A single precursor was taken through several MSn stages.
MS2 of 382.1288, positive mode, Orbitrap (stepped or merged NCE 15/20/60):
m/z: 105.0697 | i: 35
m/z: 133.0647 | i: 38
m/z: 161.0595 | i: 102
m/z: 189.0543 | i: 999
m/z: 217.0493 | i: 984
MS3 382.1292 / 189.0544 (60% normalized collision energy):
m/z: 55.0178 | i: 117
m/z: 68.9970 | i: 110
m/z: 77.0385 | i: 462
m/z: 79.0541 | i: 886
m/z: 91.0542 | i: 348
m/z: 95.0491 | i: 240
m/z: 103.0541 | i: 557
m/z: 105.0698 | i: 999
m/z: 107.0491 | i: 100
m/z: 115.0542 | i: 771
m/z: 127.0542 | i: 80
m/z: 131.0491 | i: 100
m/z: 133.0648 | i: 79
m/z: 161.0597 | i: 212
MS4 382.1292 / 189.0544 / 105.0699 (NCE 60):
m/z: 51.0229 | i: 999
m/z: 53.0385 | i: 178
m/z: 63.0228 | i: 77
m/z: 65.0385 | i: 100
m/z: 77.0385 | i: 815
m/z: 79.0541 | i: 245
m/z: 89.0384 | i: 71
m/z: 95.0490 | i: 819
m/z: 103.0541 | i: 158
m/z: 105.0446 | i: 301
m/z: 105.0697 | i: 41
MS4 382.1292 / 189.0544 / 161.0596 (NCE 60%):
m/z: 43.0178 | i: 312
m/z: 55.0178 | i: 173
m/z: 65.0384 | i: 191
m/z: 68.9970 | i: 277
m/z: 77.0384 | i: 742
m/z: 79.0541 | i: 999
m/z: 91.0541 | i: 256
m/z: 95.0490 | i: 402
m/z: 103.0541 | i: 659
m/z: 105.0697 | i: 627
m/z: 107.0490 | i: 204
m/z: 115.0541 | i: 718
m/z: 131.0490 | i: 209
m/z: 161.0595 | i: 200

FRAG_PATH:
C21H20NO6+, minus C10H11NO3 gives C11H9O3+, minus C3O3 gives C8H9+
C21H20NO6+, minus C10H11NO3 gives C11H9O3+, minus CO gives C10H9O2+
1. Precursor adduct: [M+H]+
2. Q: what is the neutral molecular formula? C21H19NO6
3. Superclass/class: Carboxylic acids and derivatives
4. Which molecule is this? EiM07-28439
5. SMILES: c1(CC(NC(=O)Cc2c(C)c3ccc(O)cc3oc2=O)C(=O)O)ccccc1
